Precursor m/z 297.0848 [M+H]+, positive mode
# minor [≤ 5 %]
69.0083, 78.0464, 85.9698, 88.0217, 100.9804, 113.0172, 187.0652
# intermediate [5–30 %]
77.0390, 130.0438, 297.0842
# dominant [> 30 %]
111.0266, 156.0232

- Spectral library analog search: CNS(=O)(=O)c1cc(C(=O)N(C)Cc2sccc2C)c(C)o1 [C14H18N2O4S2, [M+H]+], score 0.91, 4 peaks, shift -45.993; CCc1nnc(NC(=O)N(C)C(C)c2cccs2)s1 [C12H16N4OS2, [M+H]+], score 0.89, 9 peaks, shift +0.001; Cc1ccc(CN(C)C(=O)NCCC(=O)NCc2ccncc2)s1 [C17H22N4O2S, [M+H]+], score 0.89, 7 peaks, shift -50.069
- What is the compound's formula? C12H16N4OS2
- Product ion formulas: 156.0232 C5H6N3OS+; 130.0438 C4H8N3S+; 113.0172 C4H5N2S+; 111.0266 C6H7S+
- Top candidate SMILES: CCc1nnc(NC(=O)N(C)Cc2ccc(C)s2)s1
- What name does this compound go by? 3-(5-ethyl-1,3,4-thiadiazol-2-yl)-1-methyl-1-[(5-methylthiophen-2-yl)methyl]urea
- Which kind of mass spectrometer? Bruker timsTOF Pro 2
- Collision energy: 20/40/60 eV combined
- CCS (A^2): 168.0
